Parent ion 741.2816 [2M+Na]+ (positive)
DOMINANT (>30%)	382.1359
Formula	C16H20F3N3O3
Instrument	Bruker timsTOF Pro 2
Collision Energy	40 eV
Ccs	248.0
